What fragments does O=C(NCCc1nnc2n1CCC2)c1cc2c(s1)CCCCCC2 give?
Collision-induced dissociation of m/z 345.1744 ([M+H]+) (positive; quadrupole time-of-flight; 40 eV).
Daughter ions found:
**LOW ABUNDANCE (0-5%)** 108.0562 [C5H6N3+]
**LESS ABUNDANT (5-30%)** 179.0936 [C8H11N4O+]
**ABUNDANT (30-100%)** 193.0688 [C11H13OS+] 136.0877 [C7H10N3+]
Ion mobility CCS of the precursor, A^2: 192.0
